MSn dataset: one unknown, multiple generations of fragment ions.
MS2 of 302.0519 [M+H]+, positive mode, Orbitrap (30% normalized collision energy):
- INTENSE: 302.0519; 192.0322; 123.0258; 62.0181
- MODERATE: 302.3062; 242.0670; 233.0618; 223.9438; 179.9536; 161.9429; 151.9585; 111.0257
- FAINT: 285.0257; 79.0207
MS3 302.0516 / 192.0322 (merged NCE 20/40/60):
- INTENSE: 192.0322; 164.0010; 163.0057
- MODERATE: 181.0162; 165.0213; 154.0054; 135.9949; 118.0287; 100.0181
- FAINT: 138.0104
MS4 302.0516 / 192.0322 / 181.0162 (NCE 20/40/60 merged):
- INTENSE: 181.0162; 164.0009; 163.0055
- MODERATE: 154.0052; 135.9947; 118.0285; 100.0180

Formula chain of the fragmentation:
C15H13ClN3S+, minus C6H6S gives C9H7ClN3+
- Neutral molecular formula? C15H12ClN3S
- Enter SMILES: Clc1ccc2nc(N3CCc4sccc4C3)cnc2c1
- Chemical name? 6-chloro-2-{4H,5H,6H,7H-thieno[3,2-c]pyridin-5-yl}quinoxaline
